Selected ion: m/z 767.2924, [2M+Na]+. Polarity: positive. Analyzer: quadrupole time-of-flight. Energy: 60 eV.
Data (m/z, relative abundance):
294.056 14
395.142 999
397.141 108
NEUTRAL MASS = 372.1508
FORMULA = C20H24N2O3S
SMILES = CC(C)c1ccc(C(=O)Nc2sccc2C(=O)N2CCC(O)CC2)cc1
